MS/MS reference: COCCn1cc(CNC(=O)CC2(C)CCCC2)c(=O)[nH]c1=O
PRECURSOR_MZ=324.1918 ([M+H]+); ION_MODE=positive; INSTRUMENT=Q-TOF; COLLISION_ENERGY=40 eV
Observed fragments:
intense (> 30 %): [183.077 [C8H11N2O3+]]
moderate (5–30 %): [83.086 [C6H11+], 97.101 [C7H13+], 108.044, 125.035 [C5H5N2O2+], 140.071, 153.067 [C7H9N2O2+]]
faint (≤ 5 %): [80.049 [C5H6N+], 82.029 [C4H4NO+], 86.060 [C4H8NO+], 112.076 [C6H10NO+], 139.051 [C6H7N2O2+]]
CCS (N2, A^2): 181.0
